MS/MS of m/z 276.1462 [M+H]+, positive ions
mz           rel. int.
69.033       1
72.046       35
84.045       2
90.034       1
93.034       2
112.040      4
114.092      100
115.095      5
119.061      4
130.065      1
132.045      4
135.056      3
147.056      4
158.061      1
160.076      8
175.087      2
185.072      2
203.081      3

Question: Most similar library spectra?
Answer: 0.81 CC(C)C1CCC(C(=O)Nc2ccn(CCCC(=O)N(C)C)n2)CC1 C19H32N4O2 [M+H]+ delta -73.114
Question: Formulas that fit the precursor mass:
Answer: C13H17N5O2 (+2.5 ppm), C12H22ClN3O2 (-4.1 ppm), C7H19F2N5O4 (-5.8 ppm), C10H21N5O2S (-9.7 ppm); 12 CHNOPSFCl formulas within 10 ppm
Question: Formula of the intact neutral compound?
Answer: C13H17N5O2
Question: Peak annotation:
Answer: 114.092 C6H12NO+; 72.046 C3H6NO+
Question: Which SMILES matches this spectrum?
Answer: CN(C)C(=O)CCCn1nnn(-c2ccccc2)c1=O
Question: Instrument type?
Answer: Bruker timsTOF Pro 2
Question: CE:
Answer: 40 eV
Question: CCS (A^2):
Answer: 163.6
